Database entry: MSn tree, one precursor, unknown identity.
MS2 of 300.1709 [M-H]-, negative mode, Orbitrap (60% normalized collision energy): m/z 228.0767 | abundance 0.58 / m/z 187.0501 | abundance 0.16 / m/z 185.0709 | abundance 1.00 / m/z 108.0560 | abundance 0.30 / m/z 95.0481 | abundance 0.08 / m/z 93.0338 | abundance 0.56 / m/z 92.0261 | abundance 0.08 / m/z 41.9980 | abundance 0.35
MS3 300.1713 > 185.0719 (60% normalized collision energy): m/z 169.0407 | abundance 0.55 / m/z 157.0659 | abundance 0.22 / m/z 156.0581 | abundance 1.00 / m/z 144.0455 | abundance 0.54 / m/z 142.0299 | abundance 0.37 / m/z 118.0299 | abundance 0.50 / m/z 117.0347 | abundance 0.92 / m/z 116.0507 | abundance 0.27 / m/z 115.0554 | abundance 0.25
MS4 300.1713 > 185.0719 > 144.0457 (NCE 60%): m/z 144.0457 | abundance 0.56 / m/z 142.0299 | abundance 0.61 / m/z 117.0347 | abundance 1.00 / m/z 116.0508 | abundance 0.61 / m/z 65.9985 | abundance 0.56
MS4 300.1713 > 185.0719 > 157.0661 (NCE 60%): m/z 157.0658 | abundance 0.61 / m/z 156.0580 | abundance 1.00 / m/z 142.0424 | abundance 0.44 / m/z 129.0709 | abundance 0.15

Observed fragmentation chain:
C17H22N3O2- -(C6H13NO)-> C11H9N2O- -(C2H3N)-> C9H6NO-
C17H22N3O2- -(C6H13NO)-> C11H9N2O- -(N2)-> C11H9O-
Suggest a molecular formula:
C17H23N3O2
SMILES:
CCCCCOc1ccc(C(=O)Nc2cc(C)nn2C)cc1
Assigned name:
N-(1,3-dimethyl-1H-pyrazol-5-yl)-4-(pentyloxy)benzamide
